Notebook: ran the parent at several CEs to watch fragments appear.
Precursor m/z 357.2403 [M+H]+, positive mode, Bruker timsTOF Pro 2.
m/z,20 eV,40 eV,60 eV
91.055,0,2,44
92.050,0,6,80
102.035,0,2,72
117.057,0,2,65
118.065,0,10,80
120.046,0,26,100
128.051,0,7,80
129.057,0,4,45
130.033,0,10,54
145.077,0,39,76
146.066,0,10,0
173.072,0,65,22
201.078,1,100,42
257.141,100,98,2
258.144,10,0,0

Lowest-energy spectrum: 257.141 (C14H17N4O+) on top. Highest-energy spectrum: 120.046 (C7H6NO+) on top.
{"fragments": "257.141 C14H17N4O+; 201.078 C10H9N4O+; 173.072 C10H9N2O+; 145.077 C9H9N2+; 129.057 C9H7N+; 128.051 C9H6N+; 120.046 C7H6NO+; 118.065 C8H8N+", "formula": "C19H28N6O", "smiles": "CN1CCN(C(=O)c2ccc(NCc3cn(C(C)(C)C)nn3)cc2)CC1"}
